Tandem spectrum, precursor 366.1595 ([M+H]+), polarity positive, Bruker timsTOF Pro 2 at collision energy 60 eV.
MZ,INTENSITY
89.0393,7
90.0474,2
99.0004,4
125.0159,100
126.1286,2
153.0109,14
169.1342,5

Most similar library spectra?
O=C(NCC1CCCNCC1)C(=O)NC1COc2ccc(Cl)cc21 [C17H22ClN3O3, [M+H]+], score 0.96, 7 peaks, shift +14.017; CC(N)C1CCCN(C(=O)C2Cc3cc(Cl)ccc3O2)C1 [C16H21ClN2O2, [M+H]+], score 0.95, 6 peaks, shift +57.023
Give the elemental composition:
C18H24ClN3O3
Q: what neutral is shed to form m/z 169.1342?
C9H8ClNO2
Which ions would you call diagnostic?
125.0159 = chlorobenzyl
Structure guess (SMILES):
O=C(NCCCC1CCNCC1)C(=O)NC1COc2ccc(Cl)cc21
